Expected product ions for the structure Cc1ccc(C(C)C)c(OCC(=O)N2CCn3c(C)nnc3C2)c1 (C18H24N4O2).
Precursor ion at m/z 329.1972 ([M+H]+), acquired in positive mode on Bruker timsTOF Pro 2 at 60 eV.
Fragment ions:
137.0827 : 100 C6H9N4+, 120.0565 : 2 C6H6N3+, 110.0721 : 41 C5H8N3+, 105.0708 : 3 C8H9+, 97.0642 : 8, 96.0567 : 7 C4H6N3+, 84.0567 : 7 C3H6N3+
Collision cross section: 174.7
